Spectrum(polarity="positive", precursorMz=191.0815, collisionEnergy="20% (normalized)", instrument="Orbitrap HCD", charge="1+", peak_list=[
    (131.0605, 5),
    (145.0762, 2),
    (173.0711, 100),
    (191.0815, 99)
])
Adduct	[M+H]+
Formula	C10H10N2O2
Neutral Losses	H2O (water) to 173.0711; C2H4O2 (acetic acid) to 131.0605
Groups	carboxylic acid; benzene ring; imidazole
Name	Procodazole
Smiles	O=C(O)CCc1nc2ccccc2[nH]1
